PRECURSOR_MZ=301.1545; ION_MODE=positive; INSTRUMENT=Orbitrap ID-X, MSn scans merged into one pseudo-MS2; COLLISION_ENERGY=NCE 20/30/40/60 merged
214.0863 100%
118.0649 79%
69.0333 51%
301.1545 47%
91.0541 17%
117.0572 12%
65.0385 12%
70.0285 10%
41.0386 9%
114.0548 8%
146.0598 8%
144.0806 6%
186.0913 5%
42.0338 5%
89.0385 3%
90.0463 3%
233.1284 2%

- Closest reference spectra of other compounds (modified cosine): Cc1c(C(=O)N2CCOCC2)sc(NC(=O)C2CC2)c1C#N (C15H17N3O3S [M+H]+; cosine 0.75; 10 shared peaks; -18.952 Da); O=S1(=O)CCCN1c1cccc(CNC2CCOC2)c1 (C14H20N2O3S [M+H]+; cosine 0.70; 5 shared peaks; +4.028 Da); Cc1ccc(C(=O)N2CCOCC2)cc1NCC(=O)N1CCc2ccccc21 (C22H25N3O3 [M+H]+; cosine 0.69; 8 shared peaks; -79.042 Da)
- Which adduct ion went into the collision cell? [M+H]+
- Which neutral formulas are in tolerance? C15H22F2N2S (+0.2 ppm), C17H20N2O3 (-0.6 ppm), C14H24ClF3O (+1.5 ppm), C13H24F3O2P (+2.1 ppm); 16 CHNOPSFCl formulas within 5 ppm
- What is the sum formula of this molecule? C17H20N2O3
- Are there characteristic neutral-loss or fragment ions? 91.0541 = benzyl/tropylium
- 2D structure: O=C(c1cccc2c1CCN2C(=O)C1CC1)N1CCOCC1
